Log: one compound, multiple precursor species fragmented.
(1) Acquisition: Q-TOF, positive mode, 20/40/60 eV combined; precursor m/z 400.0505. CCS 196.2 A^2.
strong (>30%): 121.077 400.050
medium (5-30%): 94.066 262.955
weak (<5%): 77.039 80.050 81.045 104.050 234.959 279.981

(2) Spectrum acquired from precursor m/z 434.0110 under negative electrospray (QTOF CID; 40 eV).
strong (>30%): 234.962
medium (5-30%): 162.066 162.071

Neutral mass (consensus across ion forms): 399.0432 from 400.0505 as [M+H]+, 399.0416 from 434.0110 as [M+Cl]-
FORMULA: C17H13ClF3N3OS
FRAGMENTS: from the [M+H]+ precursor, 262.955 C10H3ClF3OS+, 121.077 C7H9N2+
SMILES: c1c(C(F)(F)F)ccc2c(Cl)c(C(=O)NC3CCc4cn[nH]c4C3)sc12
